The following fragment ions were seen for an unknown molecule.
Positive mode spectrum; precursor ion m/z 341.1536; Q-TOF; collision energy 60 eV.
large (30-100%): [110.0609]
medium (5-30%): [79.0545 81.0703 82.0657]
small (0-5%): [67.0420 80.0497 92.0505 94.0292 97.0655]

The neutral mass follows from [M+H]+ as 341.1536 - 1.0073 = 340.1463 Da.
Of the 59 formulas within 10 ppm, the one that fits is C16H24N2O4S (+1.9 ppm, RDBE 6).
Formulas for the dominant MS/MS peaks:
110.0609 C6H8NO+, loss of C10H17NO3S
97.0655 C6H9O+, loss of C10H16N2O3S
82.0657 C5H8N+, loss of C11H17NO4S
81.0703 C6H9+, loss of C10H16N2O4S
79.0545 C6H7+, loss of C10H18N2O4S
Substructures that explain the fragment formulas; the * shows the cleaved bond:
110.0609 *Oc1cccnc1C
97.0655 *CCC1CCCO1
Verdict: Cc1ncccc1OC1CCN(S(=O)(=O)CCC2CCCO2)C1 (formula C16H24N2O4S).
